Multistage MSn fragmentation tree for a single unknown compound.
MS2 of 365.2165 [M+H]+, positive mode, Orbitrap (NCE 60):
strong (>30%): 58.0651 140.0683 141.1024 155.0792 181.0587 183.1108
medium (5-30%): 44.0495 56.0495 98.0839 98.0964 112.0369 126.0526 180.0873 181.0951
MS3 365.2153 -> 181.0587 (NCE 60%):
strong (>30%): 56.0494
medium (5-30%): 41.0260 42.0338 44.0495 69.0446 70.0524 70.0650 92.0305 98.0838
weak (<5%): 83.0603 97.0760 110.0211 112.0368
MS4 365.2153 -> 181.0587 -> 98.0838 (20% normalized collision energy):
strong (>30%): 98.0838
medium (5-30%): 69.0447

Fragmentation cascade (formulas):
C16H28F3N4O2+ -(C10H20N2O)-> C6H8F3N2O+
{"formula": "C16H27F3N4O2", "smiles": "CC(=O)N1CCC(CNC(=O)N2CCCN(CC(F)(F)F)CC2)CC1"}
